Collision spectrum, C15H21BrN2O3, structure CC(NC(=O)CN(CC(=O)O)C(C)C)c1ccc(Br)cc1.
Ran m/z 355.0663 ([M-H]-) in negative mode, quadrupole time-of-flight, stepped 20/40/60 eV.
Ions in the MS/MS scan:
30-100% at m/z 78.9200 [Br-] 311.0777 [C14H20BrN2O-] 355.0671 [C15H20BrN2O3-].
5-30% at m/z 86.0256 [C3H4NO2-] 128.0710 [C6H10NO2-].
0-5% at m/z 154.9487 [C6H4Br-] 156.0661 [C7H10NO3-].
CCS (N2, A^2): 178.4
